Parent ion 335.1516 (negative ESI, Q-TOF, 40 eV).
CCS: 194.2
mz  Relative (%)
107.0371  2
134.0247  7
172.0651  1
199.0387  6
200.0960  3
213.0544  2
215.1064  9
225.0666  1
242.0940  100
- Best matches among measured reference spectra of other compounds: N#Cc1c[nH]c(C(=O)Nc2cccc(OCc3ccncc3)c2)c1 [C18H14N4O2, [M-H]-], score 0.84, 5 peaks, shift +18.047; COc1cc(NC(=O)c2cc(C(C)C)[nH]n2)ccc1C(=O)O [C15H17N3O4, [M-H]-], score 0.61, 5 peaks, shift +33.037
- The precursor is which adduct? [M-H]-
- What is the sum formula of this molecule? C19H20N4O2
- Structure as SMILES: c1ccc(OCc2ccncc2)cc1NC(=O)c1cc(CCC)n[nH]1
